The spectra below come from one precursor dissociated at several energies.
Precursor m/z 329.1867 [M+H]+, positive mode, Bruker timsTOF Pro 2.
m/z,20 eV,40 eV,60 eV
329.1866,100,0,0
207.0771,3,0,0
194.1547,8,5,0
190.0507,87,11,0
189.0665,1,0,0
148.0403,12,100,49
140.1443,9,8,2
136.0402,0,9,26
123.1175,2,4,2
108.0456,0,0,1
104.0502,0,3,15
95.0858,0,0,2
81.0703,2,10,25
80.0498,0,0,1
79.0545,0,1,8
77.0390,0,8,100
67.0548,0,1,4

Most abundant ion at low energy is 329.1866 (C19H25N2O3+); at high energy it is 77.0390 (C6H5+).
Fragments: 190.0507 C10H8NO3+, 148.0403 C8H6NO2+, 136.0402 C7H6NO2+, 104.0502 C7H6N+, 81.0703 C6H9+, 77.0390 C6H5+
Formula: C19H24N2O3
Smiles: O=C(CCn1c(=O)oc2ccccc21)N1CCCC1C1CCCC1
